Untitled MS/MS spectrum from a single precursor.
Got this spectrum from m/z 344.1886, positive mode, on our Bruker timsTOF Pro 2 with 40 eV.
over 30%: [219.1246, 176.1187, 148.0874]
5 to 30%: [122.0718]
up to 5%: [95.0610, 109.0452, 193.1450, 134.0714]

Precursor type [M+H]+; M(neutral) = 344.1886 - 1.0073 = 343.1813 Da.
Even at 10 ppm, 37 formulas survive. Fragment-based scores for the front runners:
C18H22FN5O +1.4 ppm, 100%
C15H23F2N5O2 -1.9 ppm, 100%
C16H27FN3O2P -3.4 ppm, 100%
C17H27ClFN3O -3.9 ppm, 100%
The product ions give C18H22FN5O and C15H23F2N5O2 the same support; formula: C18H22FN5O (+1.4 ppm, RDBE 10).
So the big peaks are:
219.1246 C11H15N4O+, loss of C7H8FN
176.1187 C10H14N3+, loss of C8H9FN2O
148.0874 C8H10N3+, loss of C10H13FN2O
122.0718 C6H8N3+, loss of C12H15FN2O
For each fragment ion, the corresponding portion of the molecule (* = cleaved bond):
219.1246 *C(=O)NC1CCCN(c2ccc(C)nn2)C1
176.1187 *C1CCCN(c2ccc(C)nn2)C1
Final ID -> c1(CNC(=O)NC2CCCN(c3ccc(C)nn3)C2)cccc(F)c1 | C18H22FN5O
Stereoisomers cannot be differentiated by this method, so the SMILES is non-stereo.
